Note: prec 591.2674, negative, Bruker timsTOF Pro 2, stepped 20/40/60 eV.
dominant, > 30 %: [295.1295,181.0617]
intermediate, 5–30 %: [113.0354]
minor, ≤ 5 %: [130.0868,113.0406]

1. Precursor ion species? [2M-H]-
2. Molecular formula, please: C14H20N2O5
3. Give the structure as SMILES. c1(C(=O)NC(C)C(=O)NCC(CCC)C(=O)O)ccco1
